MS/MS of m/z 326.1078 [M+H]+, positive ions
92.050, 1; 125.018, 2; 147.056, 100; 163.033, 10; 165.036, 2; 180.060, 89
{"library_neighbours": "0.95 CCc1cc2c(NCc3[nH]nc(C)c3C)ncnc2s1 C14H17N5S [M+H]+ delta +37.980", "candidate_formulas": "C16H15N5OS (+2.4 ppm), C7H19Cl2F2N7O (+2.8 ppm), C10H17F2N5O3S (-4.6 ppm), C12H18ClF6N (-8.2 ppm), C9H16FN5O7 (-8.8 ppm); 58 CHNOPSFCl formulas within 10 ppm", "formula": "C16H15N5OS", "fragments": "180.060 C8H10N3S+, 163.033 C8H7N2S+, 147.056 C8H7N2O+", "rdbe": "12", "smiles": "C(Nc1nc(CC)nc2sccc12)c1ccc2[nH]c(=O)[nH]c2c1", "instrument": "Bruker timsTOF Pro 2", "collision_energy": "40 eV", "ccs": "185.1"}
